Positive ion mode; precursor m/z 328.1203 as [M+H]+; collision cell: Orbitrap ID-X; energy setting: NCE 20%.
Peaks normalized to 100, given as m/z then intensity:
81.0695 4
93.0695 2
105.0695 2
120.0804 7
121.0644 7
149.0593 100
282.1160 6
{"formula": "C15H21NO5S", "smiles": "Cc1cccc(C(NS(=O)(=O)CC2CCCCO2)C(=O)O)c1"}
